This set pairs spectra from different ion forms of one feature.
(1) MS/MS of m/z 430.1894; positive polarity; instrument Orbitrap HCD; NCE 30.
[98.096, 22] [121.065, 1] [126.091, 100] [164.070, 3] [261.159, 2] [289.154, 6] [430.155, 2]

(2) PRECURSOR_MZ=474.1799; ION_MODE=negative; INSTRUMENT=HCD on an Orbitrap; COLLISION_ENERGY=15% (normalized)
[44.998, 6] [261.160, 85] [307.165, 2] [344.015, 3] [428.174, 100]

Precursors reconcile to 429.1821 from 430.1894 as [M+H]+; 429.1817 from 474.1799 as [M+HCOO]-.
{"formula": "C23H28ClN3O3", "fragments": "from the [M+H]+ precursor, 289.154 C16H21N2O3+; 126.091 C7H12NO+; 98.096 C6H12N+", "smiles": "C(=O)(Nc1ccc(C)c(Cl)c1)N1CCC(C)(C(=O)NCc2cccc(OC)c2)CC1", "name": "N1-(3-CHLORO-4-METHYLPHENYL)-N4-[(3-METHOXYPHENYL)METHYL]-4-METHYLPIPERIDINE-1,4-DICARBOXAMIDE"}
